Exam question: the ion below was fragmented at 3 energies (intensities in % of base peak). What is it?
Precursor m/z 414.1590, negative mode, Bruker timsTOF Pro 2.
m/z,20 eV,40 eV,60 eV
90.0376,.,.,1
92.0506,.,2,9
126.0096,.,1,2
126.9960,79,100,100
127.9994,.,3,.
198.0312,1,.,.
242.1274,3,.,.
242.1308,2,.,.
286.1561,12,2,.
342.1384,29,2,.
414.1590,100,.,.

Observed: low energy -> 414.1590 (C22H25ClN3O3-) base peak; high energy -> 126.9960 (C6H4ClO-) base peak.
ADDUCT: [M-H]-
FRAGMENTS: 342.1384 C19H21ClN3O-; 286.1561 C16H20N3O2-; 126.9960 C6H4ClO-
FORMULA: C22H26ClN3O3
SMILES: CC(Oc1ccccc1Cl)C(=O)NC1CCN(CC(=O)Nc2ccccc2)CC1
